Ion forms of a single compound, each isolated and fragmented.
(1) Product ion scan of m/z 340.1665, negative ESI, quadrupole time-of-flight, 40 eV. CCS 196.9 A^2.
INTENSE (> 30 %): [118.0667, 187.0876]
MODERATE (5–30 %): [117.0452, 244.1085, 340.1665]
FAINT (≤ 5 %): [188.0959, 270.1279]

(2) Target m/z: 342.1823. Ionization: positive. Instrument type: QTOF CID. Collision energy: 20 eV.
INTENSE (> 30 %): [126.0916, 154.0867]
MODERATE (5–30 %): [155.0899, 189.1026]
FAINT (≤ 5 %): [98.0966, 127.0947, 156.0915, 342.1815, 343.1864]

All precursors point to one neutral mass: 341.1738 from 340.1665 as [M-H]-; 341.1750 from 342.1823 as [M+H]+.
Q: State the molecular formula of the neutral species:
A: C19H23N3O3
Q: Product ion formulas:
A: from the [M+H]+ precursor, 189.1026 C11H13N2O+, 154.0867 C8H12NO2+, 126.0916 C7H12NO+, 98.0966 C6H12N+
Q: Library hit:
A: N-[4-(4,5-dimethyl-1,3-oxazol-2-yl)phenyl]-2-(2-oxoazepan-1-yl)acetamide
Q: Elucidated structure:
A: Cc1nc(-c2ccc(NC(=O)CN3CCCCCC3=O)cc2)oc1C
